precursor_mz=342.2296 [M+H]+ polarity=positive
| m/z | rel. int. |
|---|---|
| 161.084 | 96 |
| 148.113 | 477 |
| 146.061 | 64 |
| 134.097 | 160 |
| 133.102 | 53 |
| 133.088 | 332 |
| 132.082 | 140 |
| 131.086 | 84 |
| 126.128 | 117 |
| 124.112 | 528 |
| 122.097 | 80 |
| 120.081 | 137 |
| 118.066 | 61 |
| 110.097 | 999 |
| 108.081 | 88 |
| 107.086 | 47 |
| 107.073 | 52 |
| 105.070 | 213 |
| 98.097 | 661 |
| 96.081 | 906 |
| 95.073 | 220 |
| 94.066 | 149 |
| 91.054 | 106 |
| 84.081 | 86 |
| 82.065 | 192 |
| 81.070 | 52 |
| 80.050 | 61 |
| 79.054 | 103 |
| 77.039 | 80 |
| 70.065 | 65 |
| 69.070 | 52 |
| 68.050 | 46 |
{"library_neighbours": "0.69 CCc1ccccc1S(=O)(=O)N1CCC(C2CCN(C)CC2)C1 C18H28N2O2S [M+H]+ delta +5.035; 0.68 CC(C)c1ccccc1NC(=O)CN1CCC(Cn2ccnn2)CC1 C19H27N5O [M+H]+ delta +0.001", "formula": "C19H27N5O", "fragments": "148.113 C10H14N+; 124.112 C8H14N+; 110.097 C7H12N+; 98.097 C6H12N+; 96.081 C6H10N+", "groups": "amide; tertiary amine; benzene ring; piperidine", "smiles": "Cc1cccc(C)c1NC(=O)C(C)N1CCC(Cn2ccnn2)CC1", "instrument": "Bruker timsTOF Pro 2", "collision_energy": "60 eV", "ccs": "185.4"}
